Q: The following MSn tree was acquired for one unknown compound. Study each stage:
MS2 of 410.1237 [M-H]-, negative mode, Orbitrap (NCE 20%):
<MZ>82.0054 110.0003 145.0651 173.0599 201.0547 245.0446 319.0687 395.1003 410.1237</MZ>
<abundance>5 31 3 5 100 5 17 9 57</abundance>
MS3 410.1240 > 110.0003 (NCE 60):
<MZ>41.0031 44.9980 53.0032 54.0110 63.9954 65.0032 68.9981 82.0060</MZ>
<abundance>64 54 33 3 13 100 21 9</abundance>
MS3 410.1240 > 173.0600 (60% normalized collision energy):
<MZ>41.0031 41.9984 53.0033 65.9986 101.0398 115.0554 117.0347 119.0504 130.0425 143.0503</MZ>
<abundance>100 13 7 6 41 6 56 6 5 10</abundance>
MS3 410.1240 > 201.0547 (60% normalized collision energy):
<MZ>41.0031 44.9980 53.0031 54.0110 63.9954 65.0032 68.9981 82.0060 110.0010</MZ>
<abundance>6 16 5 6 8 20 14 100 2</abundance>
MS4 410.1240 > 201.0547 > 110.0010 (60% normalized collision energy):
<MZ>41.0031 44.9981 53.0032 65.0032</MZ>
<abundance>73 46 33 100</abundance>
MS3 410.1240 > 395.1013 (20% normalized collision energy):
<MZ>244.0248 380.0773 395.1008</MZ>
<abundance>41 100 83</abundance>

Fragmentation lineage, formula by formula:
C22H20NO7- -(C17H18NO4)-> C5H2O3-
C22H20NO7- -(C11H11NO5)-> C11H9O2-
C22H20NO7- -(C10H11NO4)-> C12H9O3- -(C7H7)-> C5H2O3-
C22H20NO7- -(CH3)-> C21H17NO7-
Q: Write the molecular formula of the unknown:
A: C22H21NO7
Q: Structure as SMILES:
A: COc1cc(NC(=O)c2cc(=O)c(OCc3ccccc3)co2)cc(OC)c1OC
